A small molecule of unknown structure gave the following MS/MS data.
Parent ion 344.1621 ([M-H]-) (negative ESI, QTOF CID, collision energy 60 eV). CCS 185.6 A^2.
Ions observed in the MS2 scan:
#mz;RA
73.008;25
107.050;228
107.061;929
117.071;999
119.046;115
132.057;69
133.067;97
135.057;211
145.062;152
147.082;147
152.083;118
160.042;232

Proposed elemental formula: C18H23N3O4. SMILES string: COc1cccc(C(C)(CC(=O)O)NC(=O)Cn2nc(C)cc2C)c1. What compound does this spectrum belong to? 3-[2-(3,5-dimethyl-1H-pyrazol-1-yl)acetamido]-3-(3-methoxyphenyl)butanoic acid.
